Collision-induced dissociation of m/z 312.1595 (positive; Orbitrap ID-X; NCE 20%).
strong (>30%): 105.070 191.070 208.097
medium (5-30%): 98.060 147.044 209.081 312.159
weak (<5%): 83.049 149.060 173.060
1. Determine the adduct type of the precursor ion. [M+H]+
2. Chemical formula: C19H21NO3
3. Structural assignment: CC(NC(=O)CCC1COc2ccccc2O1)c1ccccc1
